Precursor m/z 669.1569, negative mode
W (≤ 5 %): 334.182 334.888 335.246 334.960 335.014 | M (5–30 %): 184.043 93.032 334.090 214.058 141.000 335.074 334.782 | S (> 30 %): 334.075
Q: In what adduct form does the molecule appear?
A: [2M-H]-
Q: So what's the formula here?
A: C16H17NO5S
Q: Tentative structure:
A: c1cccc(CN(C)S(=O)(=O)c2cccc(C(=O)O)c2)c1OC
Q: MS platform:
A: Bruker timsTOF Pro 2
Q: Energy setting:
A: 20/40/60 eV combined
Q: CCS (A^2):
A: 258.5
